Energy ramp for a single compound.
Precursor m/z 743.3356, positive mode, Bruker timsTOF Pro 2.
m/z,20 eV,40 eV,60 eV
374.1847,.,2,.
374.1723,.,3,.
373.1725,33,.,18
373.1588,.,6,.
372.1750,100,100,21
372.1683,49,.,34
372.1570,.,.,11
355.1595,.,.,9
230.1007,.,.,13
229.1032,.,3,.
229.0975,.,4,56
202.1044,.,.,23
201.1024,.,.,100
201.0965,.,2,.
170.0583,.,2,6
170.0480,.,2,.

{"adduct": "[2M+H]+", "fragments": "229.0975 C13H13N2O2+, 201.1024 C12H13N2O+", "formula": "C23H21N3O2", "smiles": "CC(C)c1ccc2nc(CC(=O)Nc3cccc4ccccc34)[nH]c(=O)c2c1"}
